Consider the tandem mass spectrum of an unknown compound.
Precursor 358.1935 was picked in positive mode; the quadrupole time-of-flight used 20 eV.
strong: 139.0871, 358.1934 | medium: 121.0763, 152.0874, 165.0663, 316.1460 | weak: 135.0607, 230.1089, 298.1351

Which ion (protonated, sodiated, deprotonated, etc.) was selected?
[M+H]+
Calc. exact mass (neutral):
357.1853
Formula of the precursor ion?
C20H25FN3O2+
Which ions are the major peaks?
316.1460 C17H19FN3O2+, 165.0663 C8H9N2O2+, 139.0871 C7H11N2O+
Can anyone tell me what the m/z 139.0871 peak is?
C7H11N2O+
Neutral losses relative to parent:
C3H6 (propene) to 316.1460
Write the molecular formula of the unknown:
C20H24FN3O2
Rings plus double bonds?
10
Moieties:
amide; benzene ring; pyrazole; aryl fluoride
Canonical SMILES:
c1cnn(C(C)C)c1C1OCCC1C(=O)NC1CC1c1ccccc1F
